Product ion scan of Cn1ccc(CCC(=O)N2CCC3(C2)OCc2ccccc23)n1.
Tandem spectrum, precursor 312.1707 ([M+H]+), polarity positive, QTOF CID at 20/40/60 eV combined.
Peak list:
# ABUNDANT
95.0612 109.0769 137.0719 312.1710
# LOW ABUNDANCE
129.0705 158.0973 176.1081
CCS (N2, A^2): 177.2
